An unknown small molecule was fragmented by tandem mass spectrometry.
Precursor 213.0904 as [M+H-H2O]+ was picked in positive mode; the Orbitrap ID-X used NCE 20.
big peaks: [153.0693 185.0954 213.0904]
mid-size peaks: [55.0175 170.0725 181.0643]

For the [M+H-H2O]+ case the neutral comes to 213.0904 + 17.0033 = 230.0937 Da.
Got 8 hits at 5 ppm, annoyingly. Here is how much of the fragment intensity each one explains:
C8H15N4O2P +1.9 ppm, 84%
C14H14O3 -2.6 ppm, 100%
C5H16FN4O3P -3.1 ppm, 100%
C6H16ClFN4O2 -3.9 ppm, 62%
Result: C14H14O3 (-2.6 ppm, RDBE 8). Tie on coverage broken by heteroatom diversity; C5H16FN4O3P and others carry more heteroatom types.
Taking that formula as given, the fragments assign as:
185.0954 C13H13O+, loss of carbon monoxide (CO)
181.0643 C13H9O+, loss of methanol (CH4O)
170.0725 C12H10O+, loss of C2H3O
153.0693 C12H9+, loss of C2H4O2
55.0175 C3H3O+, loss of C11H10O
Metabolite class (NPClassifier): Shikimates and Phenylpropanoids / Styrylpyrones / Kavalactones and derivatives
Compound: Kawain. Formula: C14H14O3. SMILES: COC1=CC(=O)OC(C=Cc2ccccc2)C1.
